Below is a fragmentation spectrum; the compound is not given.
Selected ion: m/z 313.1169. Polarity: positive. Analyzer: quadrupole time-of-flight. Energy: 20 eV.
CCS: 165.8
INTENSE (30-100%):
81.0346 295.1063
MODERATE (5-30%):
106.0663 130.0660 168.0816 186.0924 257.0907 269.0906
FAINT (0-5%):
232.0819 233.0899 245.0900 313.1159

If [M+H]+ is correct, the neutral compound is 313.1169 - 1.0073 = 312.1096 Da.
Elemental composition C15H15F3N2O2 (+3.4 ppm, RDBE 8), picked from 53 formulas within 10 ppm.
Subformula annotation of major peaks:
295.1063 C15H14F3N2O+, loss of water (H2O)
245.0900 C11H12F3N2O+, loss of C4H4O
233.0899 C10H12F3N2O+, loss of C5H4O
Observed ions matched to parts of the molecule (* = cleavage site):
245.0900 *CN(CC(=O)NCC(F)(F)F)c1ccccc1
233.0899 *N(CC(=O)NCC(F)(F)F)c1ccccc1
The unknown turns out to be 2-{[(furan-2-yl)methyl](phenyl)amino}-N-(2,2,2-trifluoroethyl)acetamide; its formula is C15H15F3N2O2 and its SMILES is O=C(CN(Cc1ccco1)c1ccccc1)NCC(F)(F)F.
